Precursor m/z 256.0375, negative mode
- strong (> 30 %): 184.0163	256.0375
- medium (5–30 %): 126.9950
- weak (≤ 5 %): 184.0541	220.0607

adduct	[M-H]-
formula	C11H12ClNO4
smiles	CN(CCC(=O)O)C(=O)c1cc(O)ccc1Cl
instrument	Orbitrap ID-X
collision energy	20% (normalized)
